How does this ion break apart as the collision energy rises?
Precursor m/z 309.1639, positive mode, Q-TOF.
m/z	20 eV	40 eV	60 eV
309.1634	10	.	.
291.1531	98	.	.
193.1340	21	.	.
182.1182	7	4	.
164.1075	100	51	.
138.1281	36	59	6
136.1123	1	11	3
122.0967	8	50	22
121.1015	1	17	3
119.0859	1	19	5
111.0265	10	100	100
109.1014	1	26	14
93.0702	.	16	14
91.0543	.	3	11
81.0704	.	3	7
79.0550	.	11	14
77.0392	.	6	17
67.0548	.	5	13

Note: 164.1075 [C10H14NO+] is the top peak at low CE, replaced by 111.0265 [C6H7S+] once the energy is high.
ADDUCT: [M+H]+
FRAGMENTS: 291.1531 C16H23N2OS+, 193.1340 C11H17N2O+, 164.1075 C10H14NO+, 138.1281 C9H16N+, 136.1123 C9H14N+, 122.0967 C8H12N+, 121.1015 C9H13+, 119.0859 C9H11+
FORMULA: C16H24N2O2S
SMILES: O=C(NCc1cscc1C)N1CCC2(O)CCCCC2C1
